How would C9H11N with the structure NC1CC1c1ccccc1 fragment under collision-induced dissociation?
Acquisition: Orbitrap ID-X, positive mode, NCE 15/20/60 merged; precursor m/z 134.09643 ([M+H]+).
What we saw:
strong (>30%): 117.06991 [C9H9+] 91.05385 [C7H7+]
medium (5-30%): 115.05396 65.03825
